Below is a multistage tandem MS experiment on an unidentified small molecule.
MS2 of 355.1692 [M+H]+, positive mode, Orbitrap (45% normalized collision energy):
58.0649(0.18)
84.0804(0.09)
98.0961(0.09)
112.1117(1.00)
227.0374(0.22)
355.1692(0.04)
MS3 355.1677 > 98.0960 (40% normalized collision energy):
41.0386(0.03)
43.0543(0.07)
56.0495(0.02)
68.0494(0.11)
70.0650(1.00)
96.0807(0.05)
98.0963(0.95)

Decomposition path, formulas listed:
C17H27N2O4S+ -(C11H15NO4S)-> C6H12N+
Which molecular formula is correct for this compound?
C17H26N2O4S
Assigned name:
Sultopride
Annotation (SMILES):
CCS(=O)(=O)c1ccc(OC)c(C(=O)NCC2CCCN2CC)c1
